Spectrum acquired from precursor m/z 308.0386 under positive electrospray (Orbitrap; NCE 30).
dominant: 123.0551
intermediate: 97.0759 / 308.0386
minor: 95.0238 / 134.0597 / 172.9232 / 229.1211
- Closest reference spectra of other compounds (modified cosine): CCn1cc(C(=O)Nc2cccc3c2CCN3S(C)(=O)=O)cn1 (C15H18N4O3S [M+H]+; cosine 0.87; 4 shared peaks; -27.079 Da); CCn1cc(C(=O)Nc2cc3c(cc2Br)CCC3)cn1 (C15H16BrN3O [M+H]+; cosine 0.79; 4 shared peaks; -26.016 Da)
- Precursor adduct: [M+H]+
- Predicted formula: C13H14BrN3O
- Product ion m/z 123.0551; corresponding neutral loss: C7H8BrN
- Identify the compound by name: N-(4-bromo-3-methylphenyl)-1-ethyl-1H-pyrazole-4-carboxamide
- Canonical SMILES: CCn1cc(C(=O)Nc2ccc(Br)c(C)c2)cn1
